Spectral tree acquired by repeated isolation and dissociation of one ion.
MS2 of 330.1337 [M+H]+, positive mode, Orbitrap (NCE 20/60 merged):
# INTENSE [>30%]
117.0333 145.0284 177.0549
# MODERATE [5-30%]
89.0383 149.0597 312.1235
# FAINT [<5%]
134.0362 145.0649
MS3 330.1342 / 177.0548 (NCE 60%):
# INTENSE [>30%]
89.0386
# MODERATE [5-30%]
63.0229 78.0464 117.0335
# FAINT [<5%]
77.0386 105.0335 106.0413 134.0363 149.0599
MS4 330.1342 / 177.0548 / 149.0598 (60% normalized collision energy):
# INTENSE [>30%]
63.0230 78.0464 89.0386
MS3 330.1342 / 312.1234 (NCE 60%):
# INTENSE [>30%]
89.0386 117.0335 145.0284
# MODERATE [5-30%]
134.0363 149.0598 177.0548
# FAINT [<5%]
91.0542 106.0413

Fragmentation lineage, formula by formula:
C18H20NO5+, minus C8H11NO2 gives C10H9O3+, minus CO gives C9H9O2+
C18H20NO5+, minus H2O gives C18H18NO4+
- Molecular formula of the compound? C18H19NO5
- Can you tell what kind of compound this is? Phenylpropanoids and polyketides > Cinnamic acids and derivatives > Hydroxycinnamic acids and derivatives
- In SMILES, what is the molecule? O(C)c1cc(C=CC(=O)NCC(O)c2ccc(O)cc2)ccc1O
- Compound: N-trans-Feruloyloctopamine
- Known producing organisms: Solanum melongena, Caroxylon tetrandrum and others
